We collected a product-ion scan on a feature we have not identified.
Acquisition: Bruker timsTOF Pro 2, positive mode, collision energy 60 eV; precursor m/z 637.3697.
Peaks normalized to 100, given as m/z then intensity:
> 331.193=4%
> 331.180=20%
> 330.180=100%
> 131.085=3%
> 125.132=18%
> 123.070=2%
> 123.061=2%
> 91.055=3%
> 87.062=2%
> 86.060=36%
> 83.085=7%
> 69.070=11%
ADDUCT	[2M+Na]+
PRECURSOR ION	C32H50N6NaO6+
FORMULA	C16H25N3O3
RDBE	6
SMILES	CCC(CC1CCCC1)C(=O)N1CCOCC1c1ncon1
NAME	2-(cyclopentylmethyl)-1-[3-(1,2,4-oxadiazol-3-yl)morpholin-4-yl]butan-1-one
